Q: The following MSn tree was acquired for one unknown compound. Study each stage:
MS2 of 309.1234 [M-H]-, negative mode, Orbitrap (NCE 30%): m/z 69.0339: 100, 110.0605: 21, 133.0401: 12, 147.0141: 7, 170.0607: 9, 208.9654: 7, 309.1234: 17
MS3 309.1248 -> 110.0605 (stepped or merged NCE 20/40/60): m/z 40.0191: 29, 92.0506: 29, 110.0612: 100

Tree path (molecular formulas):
C18H17N2O3- -(C12H9NO2)-> C6H8NO-
1. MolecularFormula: C18H18N2O3
2. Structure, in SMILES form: Cc1noc(C)c1CC(=O)NCc1ccc(-c2ccoc2)cc1
